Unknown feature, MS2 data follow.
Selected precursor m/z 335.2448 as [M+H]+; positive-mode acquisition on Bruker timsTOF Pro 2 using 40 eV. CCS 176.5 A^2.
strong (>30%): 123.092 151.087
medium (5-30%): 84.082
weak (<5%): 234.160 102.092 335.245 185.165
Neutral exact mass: 334.2369. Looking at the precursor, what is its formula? C18H31N4O2+. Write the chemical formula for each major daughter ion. 151.087 C8H11N2O+, 123.092 C7H11N2+, 84.082 C5H10N+. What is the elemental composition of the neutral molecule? C18H30N4O2. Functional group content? amide, tertiary amine, piperidine, morpholine, pyrazole. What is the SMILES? Cc1c(CC(=O)N2CCC(N3CCOC(C)C3)CC2)c(C)nn1C.
